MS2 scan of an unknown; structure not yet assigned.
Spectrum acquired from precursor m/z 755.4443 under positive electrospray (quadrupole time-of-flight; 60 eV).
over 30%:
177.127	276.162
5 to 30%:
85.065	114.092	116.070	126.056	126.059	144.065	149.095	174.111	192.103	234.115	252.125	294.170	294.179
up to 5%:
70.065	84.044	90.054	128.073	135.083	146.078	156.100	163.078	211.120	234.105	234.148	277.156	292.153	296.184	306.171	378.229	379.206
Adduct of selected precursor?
[2M+H]+
Determine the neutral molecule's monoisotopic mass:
377.2202
Which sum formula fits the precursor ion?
C42H63N2O10+
Empirical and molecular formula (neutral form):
C21H31NO5
Degrees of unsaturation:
7
Structure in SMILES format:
Cc1ccc(C(C)C)c(OC(C)C(=O)N(CCC(=O)O)C2CCOCC2)c1
